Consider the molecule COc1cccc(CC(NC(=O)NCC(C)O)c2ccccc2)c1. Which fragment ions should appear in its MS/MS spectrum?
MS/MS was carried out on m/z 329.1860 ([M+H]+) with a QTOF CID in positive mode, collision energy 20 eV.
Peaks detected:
**> 30 %** 76.077 [C3H10NO+]	211.113 [C15H15O+]
**5–30 %** 117.070 [C9H9+]	119.082 [C4H11N2O2+]	129.071
**≤ 5 %** 101.072 [C4H9N2O+]	106.065 [C7H8N+]	141.071	183.118 [C14H15+]	329.186 [C19H25N2O3+]
